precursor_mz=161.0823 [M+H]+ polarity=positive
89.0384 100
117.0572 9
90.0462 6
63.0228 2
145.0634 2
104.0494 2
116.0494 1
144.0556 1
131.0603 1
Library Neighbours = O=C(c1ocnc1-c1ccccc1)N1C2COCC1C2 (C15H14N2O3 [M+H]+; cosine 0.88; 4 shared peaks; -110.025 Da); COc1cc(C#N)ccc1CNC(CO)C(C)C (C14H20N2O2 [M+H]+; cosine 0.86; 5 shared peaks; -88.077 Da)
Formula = C8H8N4
Class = Diazanaphthalenes / Benzodiazines
Groups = benzene ring
Smiles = NNc1nncc2ccccc12
Name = hydralazine
Main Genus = Achillea
Instrument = Orbitrap ID-X
Collision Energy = NCE 60
